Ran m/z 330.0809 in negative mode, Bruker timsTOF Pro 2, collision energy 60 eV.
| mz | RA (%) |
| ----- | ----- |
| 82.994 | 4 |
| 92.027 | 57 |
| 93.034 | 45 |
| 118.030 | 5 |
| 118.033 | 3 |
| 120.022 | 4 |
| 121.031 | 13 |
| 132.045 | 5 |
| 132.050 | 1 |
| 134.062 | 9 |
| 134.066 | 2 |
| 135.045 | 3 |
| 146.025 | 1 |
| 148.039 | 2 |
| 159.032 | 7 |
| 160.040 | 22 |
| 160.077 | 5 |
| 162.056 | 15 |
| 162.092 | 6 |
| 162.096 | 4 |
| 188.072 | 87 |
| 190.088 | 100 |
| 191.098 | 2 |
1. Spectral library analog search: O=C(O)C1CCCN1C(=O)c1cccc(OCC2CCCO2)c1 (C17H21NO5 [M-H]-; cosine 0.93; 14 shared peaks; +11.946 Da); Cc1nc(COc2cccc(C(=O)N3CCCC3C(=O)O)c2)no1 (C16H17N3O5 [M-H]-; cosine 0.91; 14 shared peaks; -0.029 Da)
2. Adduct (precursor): [M-H]-
3. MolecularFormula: C17H17NO4S
4. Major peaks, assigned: 190.088 C11H12NO2-; 188.072 C11H10NO2-; 162.056 C9H8NO2-; 160.040 C9H6NO2-; 134.062 C8H8NO-; 121.031 C7H5O2-; 93.034 C6H5O-; 92.027 C6H4O-
5. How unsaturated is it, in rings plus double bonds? 10
6. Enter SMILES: O=C(O)C1CCCN1C(=O)c1cccc(OCc2cccs2)c1
7. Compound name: (2R)-1-{3-[(thiophen-2-yl)methoxy]benzoyl}pyrrolidine-2-carboxylic acid
